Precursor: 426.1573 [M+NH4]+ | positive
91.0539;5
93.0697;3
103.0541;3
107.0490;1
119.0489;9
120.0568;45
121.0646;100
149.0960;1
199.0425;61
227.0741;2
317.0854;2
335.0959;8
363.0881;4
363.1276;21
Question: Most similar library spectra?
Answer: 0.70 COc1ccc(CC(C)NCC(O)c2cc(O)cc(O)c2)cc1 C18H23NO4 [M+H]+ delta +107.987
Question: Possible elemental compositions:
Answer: C21H25FO3S2 (+1.4 ppm), C20H24O7S (-2.0 ppm), C15H21N8O2PS (-2.7 ppm), C22H13FN8 (-3.1 ppm), C11H18F2N10O3S (-4.3 ppm); 102 CHNOPSFCl formulas within 5 ppm
Question: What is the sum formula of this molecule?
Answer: C20H24O7S
Question: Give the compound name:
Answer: Tesaglitazar
Question: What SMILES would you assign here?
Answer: CCOC(Cc1ccc(OCCc2ccc(OS(C)(=O)=O)cc2)cc1)C(=O)O
Question: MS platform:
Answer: Orbitrap ID-X
Question: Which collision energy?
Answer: stepped or merged NCE 15/20/60
